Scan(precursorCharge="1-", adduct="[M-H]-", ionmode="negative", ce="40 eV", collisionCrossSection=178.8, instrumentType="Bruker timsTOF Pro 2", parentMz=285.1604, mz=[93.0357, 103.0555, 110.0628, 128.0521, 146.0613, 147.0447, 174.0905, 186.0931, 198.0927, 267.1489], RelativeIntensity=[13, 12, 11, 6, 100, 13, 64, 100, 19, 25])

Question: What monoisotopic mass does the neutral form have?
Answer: 286.1681
Question: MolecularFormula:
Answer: C17H22N2O2
Question: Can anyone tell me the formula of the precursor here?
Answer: C17H21N2O2-
Question: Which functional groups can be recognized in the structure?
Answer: amide; benzene ring
Question: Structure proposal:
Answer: C1CC(NC(=O)c2ccc(C3CCC3)cc2)C(C(N)=O)C1
Question: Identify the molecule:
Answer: N-(2-carbamoylcyclopentyl)-4-cyclobutylbenzamide
